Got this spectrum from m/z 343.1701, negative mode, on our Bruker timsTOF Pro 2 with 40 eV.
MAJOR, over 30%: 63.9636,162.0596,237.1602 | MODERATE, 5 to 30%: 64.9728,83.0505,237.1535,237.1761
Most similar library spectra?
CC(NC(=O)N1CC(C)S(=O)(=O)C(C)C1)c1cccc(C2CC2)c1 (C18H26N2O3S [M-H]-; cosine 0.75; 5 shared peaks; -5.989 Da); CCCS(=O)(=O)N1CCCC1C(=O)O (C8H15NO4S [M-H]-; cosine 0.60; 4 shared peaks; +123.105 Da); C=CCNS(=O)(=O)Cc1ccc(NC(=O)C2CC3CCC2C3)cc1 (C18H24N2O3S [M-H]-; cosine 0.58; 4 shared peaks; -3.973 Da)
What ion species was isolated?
[M-H]-
MolecularFormula:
C16H28N2O4S
Composition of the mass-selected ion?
C16H27N2O4S-
Annotated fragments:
237.1602 C13H21N2O2-, 162.0596 C6H12NO2S-, 63.9636 O2S-
What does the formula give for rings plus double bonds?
4
Q: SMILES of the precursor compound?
CC1CN(C(=O)NC2CCOC3(CCCC3)C2)CC(C)S1(=O)=O
Molecule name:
2,6-dimethyl-N-{6-oxaspiro[4.5]decan-9-yl}-1,1-dioxo-1lambda6-thiomorpholine-4-carboxamide
